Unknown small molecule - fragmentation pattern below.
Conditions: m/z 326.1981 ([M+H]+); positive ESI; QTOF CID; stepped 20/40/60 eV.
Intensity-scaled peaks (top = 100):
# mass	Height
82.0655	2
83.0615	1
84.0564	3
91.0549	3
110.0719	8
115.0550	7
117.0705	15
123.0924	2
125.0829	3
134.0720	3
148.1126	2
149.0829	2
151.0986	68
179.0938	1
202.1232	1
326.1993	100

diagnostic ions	91.0549 = benzyl/tropylium
formula	C18H23N5O
smiles	Cc1nnc2n1CC(C(=O)N(C)C1Cc3ccccc3C1)N(C)C2
